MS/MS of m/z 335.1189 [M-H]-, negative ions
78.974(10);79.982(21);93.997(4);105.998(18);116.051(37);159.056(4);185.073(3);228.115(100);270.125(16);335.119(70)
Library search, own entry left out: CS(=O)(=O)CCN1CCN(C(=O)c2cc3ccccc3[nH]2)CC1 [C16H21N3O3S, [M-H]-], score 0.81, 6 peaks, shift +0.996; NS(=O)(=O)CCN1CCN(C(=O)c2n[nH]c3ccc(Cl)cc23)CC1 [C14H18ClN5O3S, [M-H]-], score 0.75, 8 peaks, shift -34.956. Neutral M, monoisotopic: 336.1256. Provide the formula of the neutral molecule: C15H20N4O3S. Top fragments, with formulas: 228.115 C13H14N3O-, 116.051 C8H6N-, 105.998 C2H4NO2S-, 79.982 H2NO2S-, 78.974 HNO2S-. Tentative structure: NS(=O)(=O)CCN1CCN(C(=O)c2cc3ccccc3[nH]2)CC1. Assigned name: 2-[4-(1H-indole-2-carbonyl)piperazin-1-yl]ethane-1-sulfonamide. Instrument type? Bruker timsTOF Pro 2. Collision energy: stepped 20/40/60 eV. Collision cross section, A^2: 176.1.
